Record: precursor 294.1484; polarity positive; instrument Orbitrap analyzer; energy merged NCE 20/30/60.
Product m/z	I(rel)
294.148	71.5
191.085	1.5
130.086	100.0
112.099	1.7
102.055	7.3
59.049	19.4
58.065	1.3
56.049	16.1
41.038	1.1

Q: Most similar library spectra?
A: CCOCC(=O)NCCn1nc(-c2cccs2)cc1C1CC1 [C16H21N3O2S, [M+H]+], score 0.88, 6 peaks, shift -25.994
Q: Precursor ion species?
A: [M+H]+
Q: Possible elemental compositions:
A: C11H23N3O4S (+0.7 ppm), C11H20F5NO2 (-1.0 ppm), C10H21FN5O2P (-1.9 ppm), C11H21ClFN5O (-2.5 ppm), C14H19F4NO (+2.9 ppm); 12 CHNOPSFCl formulas within 5 ppm
Q: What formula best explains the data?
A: C11H23N3O4S
Q: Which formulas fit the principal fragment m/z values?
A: 130.086 C6H12NO2+, 59.049 C3H7O+, 56.049 C3H6N+
Q: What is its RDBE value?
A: 2
Q: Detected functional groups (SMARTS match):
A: amide, tertiary amine, sulfonamide, piperazine
Q: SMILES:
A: CCOCC(=O)NCCN1CCN(S(C)(=O)=O)CC1
